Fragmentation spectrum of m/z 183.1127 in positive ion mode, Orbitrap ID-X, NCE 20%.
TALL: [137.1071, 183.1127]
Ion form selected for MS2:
[M+H]+
Formula:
C9H14N2O2
Identify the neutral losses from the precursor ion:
CH2O2 (formic acid (or H2O + CO)) to 137.1071
Compute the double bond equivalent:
4
Molecular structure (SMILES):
n1(C)nc(C)c(C(C)C(=O)O)c1C
